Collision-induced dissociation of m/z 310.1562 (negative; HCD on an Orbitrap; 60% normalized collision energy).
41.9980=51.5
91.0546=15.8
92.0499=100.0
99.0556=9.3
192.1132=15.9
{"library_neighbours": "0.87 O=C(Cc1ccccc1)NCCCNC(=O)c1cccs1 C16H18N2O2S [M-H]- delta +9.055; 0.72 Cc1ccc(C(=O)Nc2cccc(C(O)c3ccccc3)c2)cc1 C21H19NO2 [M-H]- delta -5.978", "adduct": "[M-H]-", "candidate_formulas": "C18H21N3O2 (+0.3 ppm), C15H25ClF3N (+2.3 ppm), C16H26NO3P (-5.0 ppm); 13 CHNOPSFCl formulas within 5 ppm", "formula": "C18H21N3O2", "fragments": "92.0499 C6H6N-, 41.9980 CNO-", "diagnostic_ions": "41.9980 = cyanate", "groups": "amide, benzene ring, pyridine", "smiles": "Cc1ccc(C(=O)NCCCNC(=O)Cc2ccccc2)cn1", "name": "6-Methyl-N-(3-phenylacetylamino-propyl)-nicotinamide"}
